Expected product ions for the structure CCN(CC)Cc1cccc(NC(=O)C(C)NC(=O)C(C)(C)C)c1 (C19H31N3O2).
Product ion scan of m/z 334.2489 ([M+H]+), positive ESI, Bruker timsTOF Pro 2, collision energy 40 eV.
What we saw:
High [> 30 %]:
160.076 [C10H10NO+]
Mid [5–30 %]:
106.065 [C7H8N+], 108.081 [C7H10N+], 128.108 [C7H14NO+], 132.082 [C9H10N+], 142.066 [C10H8N+], 175.087 [C10H11N2O+], 177.102 [C10H13N2O+]
CCS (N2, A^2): 180.1
